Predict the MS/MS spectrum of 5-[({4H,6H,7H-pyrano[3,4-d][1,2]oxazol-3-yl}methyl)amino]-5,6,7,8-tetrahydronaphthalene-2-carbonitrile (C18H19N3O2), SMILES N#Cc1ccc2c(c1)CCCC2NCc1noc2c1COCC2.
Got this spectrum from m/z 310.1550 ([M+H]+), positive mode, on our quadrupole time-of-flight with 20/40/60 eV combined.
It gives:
Large (30-100%) at m/z 155.082 [C7H11N2O2+],156.082 [C11H10N+].
Medium (5-30%) at m/z 116.050 [C8H6N+],127.055 [C10H7+],128.063 [C10H8+],129.071 [C10H9+],138.056 [C7H8NO2+].
Small (0-5%) at m/z 86.061,126.056 [C6H8NO2+],140.050 [C10H6N+],141.057 [C10H7N+].
CCS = 248.1
